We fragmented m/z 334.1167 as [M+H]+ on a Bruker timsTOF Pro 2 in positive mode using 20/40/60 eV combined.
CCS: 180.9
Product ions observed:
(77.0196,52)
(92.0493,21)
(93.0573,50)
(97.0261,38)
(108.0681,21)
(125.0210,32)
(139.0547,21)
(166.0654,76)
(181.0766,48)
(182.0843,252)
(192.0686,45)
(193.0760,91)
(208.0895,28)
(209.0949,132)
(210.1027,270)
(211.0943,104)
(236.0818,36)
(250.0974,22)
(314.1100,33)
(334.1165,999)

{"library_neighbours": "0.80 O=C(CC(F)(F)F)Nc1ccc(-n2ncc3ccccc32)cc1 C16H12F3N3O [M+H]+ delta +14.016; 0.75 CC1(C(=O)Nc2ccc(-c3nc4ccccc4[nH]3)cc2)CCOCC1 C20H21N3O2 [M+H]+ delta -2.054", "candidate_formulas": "C12H26ClFNO2PS (-0.1 ppm), C13H20ClN3O5 (+0.8 ppm), C12H12FN9O2 (-1.1 ppm), C17H14F3N3O (+1.6 ppm); 66 CHNOPSFCl formulas within 10 ppm", "formula": "C17H14F3N3O", "smiles": "O=C(CCC(F)(F)F)Nc1ccc(-n2ncc3ccccc32)cc1", "name": "4,4,4-trifluoro-N-[4-(1H-indazol-1-yl)phenyl]butanamide"}
